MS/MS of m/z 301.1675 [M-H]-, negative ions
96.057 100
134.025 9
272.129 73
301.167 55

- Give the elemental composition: C16H22N4O2
- Elemental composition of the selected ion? C16H21N4O2-
- Assign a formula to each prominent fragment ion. 272.129 C14H16N4O2-; 134.025 C7H4NO2-; 96.057 C4H6N3-
- Structure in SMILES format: CCOc1ccc(NC(=O)CC(C)n2nc(C)nc2C)cc1
- What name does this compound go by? 3-(3,5-dimethyl-1H-1,2,4-triazol-1-yl)-N-(4-ethoxyphenyl)butanamide
- MS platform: Bruker timsTOF Pro 2
- Which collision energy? 20 eV
- Collision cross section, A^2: 184.6
